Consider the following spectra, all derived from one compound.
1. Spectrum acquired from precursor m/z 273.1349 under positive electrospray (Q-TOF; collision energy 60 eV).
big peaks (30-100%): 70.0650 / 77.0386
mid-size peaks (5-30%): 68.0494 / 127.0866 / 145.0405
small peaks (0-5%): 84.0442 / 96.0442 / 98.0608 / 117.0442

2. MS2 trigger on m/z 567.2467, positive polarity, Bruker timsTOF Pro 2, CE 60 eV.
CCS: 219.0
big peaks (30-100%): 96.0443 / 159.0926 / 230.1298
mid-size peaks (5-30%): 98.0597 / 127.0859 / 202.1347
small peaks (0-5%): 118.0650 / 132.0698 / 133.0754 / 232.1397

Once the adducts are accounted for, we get 272.1276 from 273.1349 as [M+H]+; 272.1287 from 567.2467 as [2M+Na]+.
FORMULA: C14H16N4O2
FRAGMENTS: from the [2M+Na]+ precursor, 230.1298 C13H16N3O+, 202.1347 C12H16N3+, 127.0859 C6H11N2O+, 98.0597 C5H8NO+, 96.0443 C5H6NO+
SMILES: CN1CCC(N(C)c2nc(-c3ccccc3)no2)C1=O
